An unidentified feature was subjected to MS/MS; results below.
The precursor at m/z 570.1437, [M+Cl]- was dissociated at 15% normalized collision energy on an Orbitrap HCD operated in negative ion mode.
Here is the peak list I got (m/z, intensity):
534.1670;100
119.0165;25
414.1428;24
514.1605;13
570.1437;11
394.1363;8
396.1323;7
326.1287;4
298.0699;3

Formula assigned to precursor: C23H29ClF4N3O5S-. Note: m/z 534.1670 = C23H28F4N3O5S-. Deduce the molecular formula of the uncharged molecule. C23H29F4N3O5S. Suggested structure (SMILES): CCC(NC(=O)C(CS(=O)(=O)CC1CC1)NC(c1ccc(F)cc1)C(F)(F)F)C(=O)C(=O)NC1CC1.
